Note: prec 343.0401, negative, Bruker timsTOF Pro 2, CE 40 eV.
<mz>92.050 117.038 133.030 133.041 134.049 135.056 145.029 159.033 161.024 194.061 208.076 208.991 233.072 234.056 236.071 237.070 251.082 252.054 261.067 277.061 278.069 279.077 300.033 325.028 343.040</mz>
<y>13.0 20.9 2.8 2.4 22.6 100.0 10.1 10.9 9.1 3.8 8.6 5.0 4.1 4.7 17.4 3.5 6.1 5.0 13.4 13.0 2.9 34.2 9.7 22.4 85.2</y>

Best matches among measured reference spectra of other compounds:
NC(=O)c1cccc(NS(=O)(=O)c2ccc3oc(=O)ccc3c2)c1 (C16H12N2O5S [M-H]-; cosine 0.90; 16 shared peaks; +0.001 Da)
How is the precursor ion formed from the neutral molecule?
[M-H]-
Which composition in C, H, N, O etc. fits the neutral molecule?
C16H12N2O5S
What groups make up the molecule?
amide, aniline nitrogen, sulfonamide, benzene ring
Which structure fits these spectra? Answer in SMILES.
NC(=O)c1ccc(NS(=O)(=O)c2ccc3oc(=O)ccc3c2)cc1
